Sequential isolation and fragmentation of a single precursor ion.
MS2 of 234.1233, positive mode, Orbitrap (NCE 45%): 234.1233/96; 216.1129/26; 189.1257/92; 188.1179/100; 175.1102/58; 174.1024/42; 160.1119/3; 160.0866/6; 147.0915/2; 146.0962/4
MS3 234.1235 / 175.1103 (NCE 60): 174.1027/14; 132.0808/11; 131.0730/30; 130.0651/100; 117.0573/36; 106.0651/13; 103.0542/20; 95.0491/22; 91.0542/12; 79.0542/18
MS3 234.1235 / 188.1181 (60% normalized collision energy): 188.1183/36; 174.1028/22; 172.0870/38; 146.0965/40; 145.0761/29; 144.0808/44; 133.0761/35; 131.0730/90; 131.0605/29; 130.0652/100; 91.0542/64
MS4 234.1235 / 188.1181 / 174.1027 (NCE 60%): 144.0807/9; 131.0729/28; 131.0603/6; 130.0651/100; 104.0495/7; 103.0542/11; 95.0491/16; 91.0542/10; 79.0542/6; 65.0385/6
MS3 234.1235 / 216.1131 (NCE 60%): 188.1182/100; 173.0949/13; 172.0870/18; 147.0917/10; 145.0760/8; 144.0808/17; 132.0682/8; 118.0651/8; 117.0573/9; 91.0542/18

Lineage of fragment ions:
C12H16N3O2+, minus C2H3O2 gives C10H13N3+
C12H16N3O2+, minus CH2O2 gives C11H14N3+, minus CH2 gives C10H12N3+
C12H16N3O2+, minus H2O gives C12H14N3O+
1. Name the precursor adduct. [M+H]+
2. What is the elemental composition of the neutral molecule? C12H15N3O2
3. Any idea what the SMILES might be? OC(=O)Cc1c(C)nc2c(c(C)nn2C)c1C
